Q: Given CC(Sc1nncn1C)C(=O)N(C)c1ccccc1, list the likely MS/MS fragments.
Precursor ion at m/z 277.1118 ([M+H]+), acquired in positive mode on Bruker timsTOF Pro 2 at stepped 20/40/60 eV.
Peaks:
BEGIN PEAKS
105.0708 | 14
106.0669 | 8
118.0662 | 9
119.0738 | 13
134.0973 | 34
142.0443 | 32
162.0923 | 26
170.0392 | 100
END PEAKS
